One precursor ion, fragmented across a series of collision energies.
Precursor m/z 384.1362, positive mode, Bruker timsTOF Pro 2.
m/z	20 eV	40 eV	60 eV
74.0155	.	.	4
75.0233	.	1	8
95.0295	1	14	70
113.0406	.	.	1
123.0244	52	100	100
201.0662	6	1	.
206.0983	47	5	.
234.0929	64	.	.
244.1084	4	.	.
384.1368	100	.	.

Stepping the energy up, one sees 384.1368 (C20H19FN3O4+) lose its lead to 123.0244 (C7H4FO+).
Which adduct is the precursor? [M+H]+. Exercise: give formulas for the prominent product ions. 234.0929 C13H13FNO2+; 206.0983 C12H13FNO+; 123.0244 C7H4FO+; 95.0295 C6H4F+. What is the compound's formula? C20H18FN3O4. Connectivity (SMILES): N1(C(=O)c2ccc(F)cc2)CCC(C(=O)Nc2ccc3oc(=O)[nH]c3c2)CC1.
